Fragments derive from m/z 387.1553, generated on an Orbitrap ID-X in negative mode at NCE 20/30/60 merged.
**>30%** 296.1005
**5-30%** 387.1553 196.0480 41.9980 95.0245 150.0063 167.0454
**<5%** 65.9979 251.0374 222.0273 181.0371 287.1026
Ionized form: [M-H]-
Which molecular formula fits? C20H24N2O6
Fragment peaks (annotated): 296.1005 C13H16N2O6-, 196.0480 C8H8N2O4-, 41.9980 CNO-
SMILES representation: CCOC(=O)c1c(OCc2ccccc2)c(=O)ccn1NC(=O)OC(C)(C)C
